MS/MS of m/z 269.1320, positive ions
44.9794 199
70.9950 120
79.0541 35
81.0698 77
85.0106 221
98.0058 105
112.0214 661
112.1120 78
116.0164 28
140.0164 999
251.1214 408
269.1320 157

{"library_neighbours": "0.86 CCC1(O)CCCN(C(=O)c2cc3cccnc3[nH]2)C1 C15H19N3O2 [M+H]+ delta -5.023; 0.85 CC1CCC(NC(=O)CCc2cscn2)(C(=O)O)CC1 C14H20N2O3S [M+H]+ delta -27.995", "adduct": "[M+H]+", "candidate_formulas": "C13H20N2O2S (+0.7 ppm), C12H22ClFO3 (+2.1 ppm), C8H21ClN6S (+3.8 ppm), C8H15F3N6O (-4.6 ppm); 10 CHNOPSFCl formulas within 5 ppm", "formula": "C13H20N2O2S", "smiles": "CN(CC1(O)CCCC1)C(=O)CCc1cscn1", "instrument": "Orbitrap ID-X, MSn scans merged into one pseudo-MS2", "collision_energy": "stepped or merged NCE 15/20/30/40/60"}
